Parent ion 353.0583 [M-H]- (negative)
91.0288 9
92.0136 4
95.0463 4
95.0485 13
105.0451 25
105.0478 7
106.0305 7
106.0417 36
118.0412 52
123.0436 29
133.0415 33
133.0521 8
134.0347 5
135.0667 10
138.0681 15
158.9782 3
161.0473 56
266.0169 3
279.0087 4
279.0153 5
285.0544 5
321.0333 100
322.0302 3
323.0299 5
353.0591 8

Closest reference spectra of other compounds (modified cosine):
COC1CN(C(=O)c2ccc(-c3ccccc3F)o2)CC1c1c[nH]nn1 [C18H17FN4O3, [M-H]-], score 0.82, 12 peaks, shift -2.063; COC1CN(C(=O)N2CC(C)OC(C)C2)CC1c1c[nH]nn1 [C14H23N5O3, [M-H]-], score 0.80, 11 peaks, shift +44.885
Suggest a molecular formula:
C15H16Cl2N4O2
What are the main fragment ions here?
321.0333 C14H11Cl2N4O-; 161.0473 C7H5N4O-; 118.0412 C6H4N3-
What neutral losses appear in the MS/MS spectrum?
CH4O (methanol) to 321.0333
What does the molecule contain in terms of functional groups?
amide; methoxy; benzene ring; pyrrolidine; aryl chloride
Compound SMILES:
COC1CN(C(=O)c2ccc(C)c(Cl)c2Cl)CC1c1c[nH]nn1
MS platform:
Bruker timsTOF Pro 2
Collision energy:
40 eV
Collision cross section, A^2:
183.2
